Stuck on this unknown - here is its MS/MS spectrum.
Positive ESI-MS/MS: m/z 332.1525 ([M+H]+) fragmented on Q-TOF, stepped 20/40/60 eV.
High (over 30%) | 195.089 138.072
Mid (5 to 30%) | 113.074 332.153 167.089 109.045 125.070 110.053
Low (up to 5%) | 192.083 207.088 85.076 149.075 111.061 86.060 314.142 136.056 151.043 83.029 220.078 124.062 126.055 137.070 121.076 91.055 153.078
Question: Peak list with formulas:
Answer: 207.088 C9H11N4O2+; 195.089 C8H11N4O2+; 192.083 C11H11FNO+; 138.072 C8H9FN+; 110.053 C7H7F+; 109.045 C7H6F+; 85.076 C4H9N2+
Question: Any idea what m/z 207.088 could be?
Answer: C9H11N4O2+
Question: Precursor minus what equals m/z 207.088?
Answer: C7H8FN
Question: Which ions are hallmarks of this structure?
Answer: 109.045 = fluorobenzyl
Question: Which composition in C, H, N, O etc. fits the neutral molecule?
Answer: C16H18FN5O2
Question: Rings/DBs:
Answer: 10
Question: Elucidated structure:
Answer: Cc1cc(N2CC(C(=O)Nc3nnn(C)c3C)CC2=O)ccc1F
